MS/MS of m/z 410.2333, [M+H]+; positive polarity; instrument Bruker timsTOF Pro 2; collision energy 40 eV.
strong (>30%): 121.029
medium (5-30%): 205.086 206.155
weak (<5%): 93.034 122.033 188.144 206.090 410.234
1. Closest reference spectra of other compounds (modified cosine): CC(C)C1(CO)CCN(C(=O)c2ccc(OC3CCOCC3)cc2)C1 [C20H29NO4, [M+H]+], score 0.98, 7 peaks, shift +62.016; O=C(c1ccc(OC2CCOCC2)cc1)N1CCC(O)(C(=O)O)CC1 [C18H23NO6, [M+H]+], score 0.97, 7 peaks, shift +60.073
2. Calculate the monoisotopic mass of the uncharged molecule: 409.2253
3. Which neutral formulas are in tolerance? C25H31NO4 (+1.7 ppm), C17H36ClN5O2S (-4.4 ppm), C25H32ClN3 (-6.0 ppm); 61 CHNOPSFCl formulas within 10 ppm
4. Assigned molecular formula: C25H31NO4
5. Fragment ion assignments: 206.155 C13H20NO+; 205.086 C12H13O3+; 121.029 C7H5O2+
6. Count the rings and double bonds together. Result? 11
7. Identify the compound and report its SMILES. O=C(c1ccc(OC2CCOCC2)cc1)N1CCC(CO)(Cc2ccccc2)CC1
